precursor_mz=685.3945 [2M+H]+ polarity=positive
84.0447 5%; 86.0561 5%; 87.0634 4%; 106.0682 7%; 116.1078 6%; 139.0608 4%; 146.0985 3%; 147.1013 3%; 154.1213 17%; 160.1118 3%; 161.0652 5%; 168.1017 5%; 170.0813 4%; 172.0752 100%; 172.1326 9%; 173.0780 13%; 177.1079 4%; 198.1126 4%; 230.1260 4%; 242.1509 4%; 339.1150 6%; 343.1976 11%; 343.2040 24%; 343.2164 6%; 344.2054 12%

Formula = C20H26N2O3
Rdbe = 9
Groups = amide; benzene ring; indole; morpholine
Smiles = Cc1ccc2[nH]c(C(=O)N3CC(C)OC4(CCOCC4)C3)cc2c1C
Instrument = Bruker timsTOF Pro 2
Collision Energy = 60 eV
Ccs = 263.4
